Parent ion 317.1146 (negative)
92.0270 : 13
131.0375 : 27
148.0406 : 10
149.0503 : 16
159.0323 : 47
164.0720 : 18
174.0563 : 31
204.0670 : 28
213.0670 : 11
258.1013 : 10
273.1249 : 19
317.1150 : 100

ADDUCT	[M-H]-
FORMULA	C16H18N2O5
PRECURSOR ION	C16H17N2O5-
FRAGMENTS	273.1249 C15H17N2O3-, 258.1013 C14H14N2O3-, 213.0670 C12H9N2O2-, 174.0563 C10H8NO2-, 159.0323 C9H5NO2-, 149.0503 C8H7NO2-, 131.0375 C8H5NO-, 92.0270 C6H4O-
GROUPS	carboxylic acid; methoxy; tertiary amine; benzene ring; morpholine
SMILES	COc1ccc(-c2cnc(CN3CCOCC3C(=O)O)o2)cc1
NAME	4-{[5-(4-methoxyphenyl)-1,3-oxazol-2-yl]methyl}morpholine-3-carboxylic acid
INSTRUMENT	Bruker timsTOF Pro 2
COLLISION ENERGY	20/40/60 eV combined
CCS	181.8
